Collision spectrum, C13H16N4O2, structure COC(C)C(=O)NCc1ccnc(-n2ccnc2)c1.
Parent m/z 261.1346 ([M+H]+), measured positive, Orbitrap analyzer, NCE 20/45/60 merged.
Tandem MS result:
261.135 100 C13H17N4O2+
159.079 76 C9H9N3+
201.114 39 C11H13N4+
185.082 32 C10H9N4+
149.071 10 C8H9N2O+
59.049 9 C3H7O+
158.071 7 C9H8N3+
173.082 7 C9H9N4+
